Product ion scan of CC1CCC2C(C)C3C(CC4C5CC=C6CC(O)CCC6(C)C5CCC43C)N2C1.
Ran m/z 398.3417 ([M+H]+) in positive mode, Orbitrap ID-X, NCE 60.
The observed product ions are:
strong (>30%): 98.096 [C6H12N+] 398.341 [C27H44NO+]
weak (<5%): 81.069 [C6H9+] 126.127 [C8H16N+]
